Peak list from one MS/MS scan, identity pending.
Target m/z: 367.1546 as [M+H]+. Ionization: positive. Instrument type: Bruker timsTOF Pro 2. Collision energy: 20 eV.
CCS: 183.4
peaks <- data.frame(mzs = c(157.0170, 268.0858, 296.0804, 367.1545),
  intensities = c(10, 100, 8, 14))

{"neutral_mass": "366.1459", "precursor_ion": "C17H24ClN4O3+", "fragments": "296.0804 C13H15ClN3O3+, 268.0858 C12H15ClN3O2+, 157.0170 C6H6ClN2O+", "neutral_losses": "C4H9N (pyrrolidine) to 296.0804", "formula": "C17H23ClN4O3", "rdbe": "8", "groups": "amide; pyrrolidine; pyrazole; aryl chloride", "smiles": "Cc1c(Cl)c(C(=O)N2C(C(=O)N3CCCC3)CC3OCCC32)nn1C"}
